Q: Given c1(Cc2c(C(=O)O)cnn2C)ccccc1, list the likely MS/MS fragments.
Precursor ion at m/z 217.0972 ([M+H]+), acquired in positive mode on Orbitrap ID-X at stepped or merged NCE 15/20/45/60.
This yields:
Ion m/z,I(rel) [%],assignment
65.0384,3,
91.0539,41,C7H7+
95.0600,3,C5H7N2+
173.1071,3,C11H13N2+
217.0971,100,C12H13N2O2+
